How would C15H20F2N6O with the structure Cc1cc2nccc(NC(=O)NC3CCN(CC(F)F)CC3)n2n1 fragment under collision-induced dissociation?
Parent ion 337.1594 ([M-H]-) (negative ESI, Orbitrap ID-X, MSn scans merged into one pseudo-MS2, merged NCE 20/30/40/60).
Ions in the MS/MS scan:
≤ 5 % | 337.1597 [C15H19F2N6O-]; 65.0145 [C3HN2-]; 40.0192 [C2H2N-]; 78.0350 [C5H4N-]
5–30 % | 96.0568; 50.0035 [C3N-]; 106.0412
> 30 % | 147.0675 [C7H7N4-]
